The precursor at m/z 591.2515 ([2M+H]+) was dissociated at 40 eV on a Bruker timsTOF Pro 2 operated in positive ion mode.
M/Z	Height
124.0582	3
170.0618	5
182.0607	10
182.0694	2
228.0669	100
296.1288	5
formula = C15H18FNO4
smiles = O=C(O)Cc1ccc(NC(=O)COC2CCCC2)cc1F
